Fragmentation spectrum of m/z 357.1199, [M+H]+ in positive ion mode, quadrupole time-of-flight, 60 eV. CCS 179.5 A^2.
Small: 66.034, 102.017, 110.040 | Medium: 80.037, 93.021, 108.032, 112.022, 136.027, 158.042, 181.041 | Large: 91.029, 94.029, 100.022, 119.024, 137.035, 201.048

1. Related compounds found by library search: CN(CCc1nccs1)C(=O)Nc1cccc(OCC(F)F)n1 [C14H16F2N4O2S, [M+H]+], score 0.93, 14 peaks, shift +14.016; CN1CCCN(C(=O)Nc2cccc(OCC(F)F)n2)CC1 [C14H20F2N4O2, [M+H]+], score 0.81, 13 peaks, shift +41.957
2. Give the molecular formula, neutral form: C15H18F2N4O2S
3. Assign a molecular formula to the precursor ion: C15H19F2N4O2S+
4. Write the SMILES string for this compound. CCN(CCc1nccs1)C(=O)Nc1cccc(OCC(F)F)n1
